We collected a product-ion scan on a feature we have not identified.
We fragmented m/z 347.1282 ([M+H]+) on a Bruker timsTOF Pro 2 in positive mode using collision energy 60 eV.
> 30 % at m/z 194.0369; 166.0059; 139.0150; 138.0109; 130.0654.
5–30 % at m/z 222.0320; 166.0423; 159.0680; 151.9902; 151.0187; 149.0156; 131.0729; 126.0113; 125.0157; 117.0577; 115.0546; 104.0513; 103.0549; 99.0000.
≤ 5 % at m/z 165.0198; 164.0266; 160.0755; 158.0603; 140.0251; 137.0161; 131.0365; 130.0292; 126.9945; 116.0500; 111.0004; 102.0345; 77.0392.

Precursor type [M+H]+; M(neutral) = 347.1282 - 1.0073 = 346.1209 Da.
At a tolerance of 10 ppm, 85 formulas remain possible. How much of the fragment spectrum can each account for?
C13H20FN4O4P +0.9 ppm, 94%
C17H19ClN4O2 +3.7 ppm, 98%
C16H19N4O3P +4.2 ppm, 98%
Tied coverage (C17H19ClN4O2 / C16H19N4O3P). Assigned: C17H19ClN4O2 | +3.7 ppm | RDBE 10
Interpretation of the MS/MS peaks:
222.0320 C11H9ClNO2+, loss of C6H11N3
194.0369 C10H9ClNO+, loss of C7H11N3O
166.0059 C8H5ClNO+, loss of C9H15N3O
138.0109 C7H5ClN+, loss of C10H15N3O2
131.0729 C9H9N+, loss of C8H11ClN3O2
130.0654 C9H8N+, loss of C8H12ClN3O2
117.0577 C8H7N+, loss of C9H13ClN3O2
Substructure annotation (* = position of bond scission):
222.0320 *C(=O)c1cc(N2CCCC2=O)ccc1Cl
194.0369 *c1cc(N2CCCC2=O)ccc1Cl
Final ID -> CCc1nn(C)cc1NC(=O)c1cc(N2CCCC2=O)ccc1Cl | C17H19ClN4O2
